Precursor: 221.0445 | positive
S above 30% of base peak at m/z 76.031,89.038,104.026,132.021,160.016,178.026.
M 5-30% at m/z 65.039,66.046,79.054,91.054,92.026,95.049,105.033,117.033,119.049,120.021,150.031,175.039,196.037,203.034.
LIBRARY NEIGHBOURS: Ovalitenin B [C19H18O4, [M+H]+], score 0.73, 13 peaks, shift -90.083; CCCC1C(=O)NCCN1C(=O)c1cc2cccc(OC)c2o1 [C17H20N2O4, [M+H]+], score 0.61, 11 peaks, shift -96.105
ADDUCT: [M+H-H2O]+
FORMULA: C11H10O6
DIAGNOSTIC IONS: 91.054 = benzyl/tropylium
NAME: 8-Hydroxy-6-methoxy-1-oxo-3,4-dihydroisochromene-7-carboxylic acid
SMILES: COc1cc2c(c(O)c1C(=O)O)C(=O)OCC2
INSTRUMENT: Orbitrap ID-X
COLLISION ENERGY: NCE 60
